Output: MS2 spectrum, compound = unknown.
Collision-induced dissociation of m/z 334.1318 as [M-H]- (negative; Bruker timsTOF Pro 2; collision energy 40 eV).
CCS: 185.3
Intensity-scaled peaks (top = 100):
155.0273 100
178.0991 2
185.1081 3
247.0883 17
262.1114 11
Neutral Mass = 335.1401
Precursor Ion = C17H21ClN3O2-
Fragments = 262.1114 C14H17ClN3-; 155.0273 C8H8ClO-
Formula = C17H22ClN3O2
Rdbe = 8
Groups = amide; benzene ring; pyrazole; aryl chloride
Smiles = Cc1cc(OC(C)C(=O)Nc2c(C)nn(C)c2C)cc(C)c1Cl
